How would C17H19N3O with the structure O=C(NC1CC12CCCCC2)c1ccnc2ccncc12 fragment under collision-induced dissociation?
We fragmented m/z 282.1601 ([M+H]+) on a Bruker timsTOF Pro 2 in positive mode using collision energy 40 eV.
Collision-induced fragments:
{130.053, 712}; {131.061, 248}; {159.057, 218}; {168.057, 184}; {174.067, 999}; {185.060, 169}; {186.067, 429}; {282.161, 140}
